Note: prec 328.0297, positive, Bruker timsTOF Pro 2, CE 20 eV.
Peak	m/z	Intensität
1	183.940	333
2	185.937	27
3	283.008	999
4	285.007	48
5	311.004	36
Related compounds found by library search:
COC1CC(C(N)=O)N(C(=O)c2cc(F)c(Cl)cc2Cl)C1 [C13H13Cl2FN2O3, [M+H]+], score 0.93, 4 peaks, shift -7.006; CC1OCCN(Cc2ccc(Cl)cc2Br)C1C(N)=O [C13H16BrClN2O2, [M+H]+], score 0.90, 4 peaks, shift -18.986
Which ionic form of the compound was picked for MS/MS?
[M+H]+
Write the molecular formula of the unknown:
C12H14BrN3O3
Can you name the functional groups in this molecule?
amide; methoxy; pyridine; pyrrolidine; aryl bromide
Identify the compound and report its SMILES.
Brc1cncc(C(=O)N2CC(OC)CC2C(N)=O)c1
